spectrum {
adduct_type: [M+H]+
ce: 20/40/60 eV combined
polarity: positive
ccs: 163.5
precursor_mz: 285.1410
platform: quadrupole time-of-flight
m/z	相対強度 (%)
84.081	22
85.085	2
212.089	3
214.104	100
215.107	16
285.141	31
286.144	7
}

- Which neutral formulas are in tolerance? C14H18F2N2O2 (+0.3 ppm), C9H24N4O2S2 (-1.2 ppm), C9H19ClF2N6 (+3.3 ppm), C9H21FN4O3S (+6.6 ppm), C14H21FN2OS (-7.5 ppm); 25 CHNOPSFCl formulas within 10 ppm
- Candidate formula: C14H18F2N2O2
- MS2 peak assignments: 214.104 C11H14F2NO+; 84.081 C5H10N+
- Do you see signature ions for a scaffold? 84.081 = tetrahydropyridinium (piperidine type)
- SMILES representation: C(=O)(C(C)N)N1CCC(Oc2ccc(F)cc2F)CC1
- Compound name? 2-amino-1-[4-(2,4-difluorophenoxy)piperidin-1-yl]propan-1-one
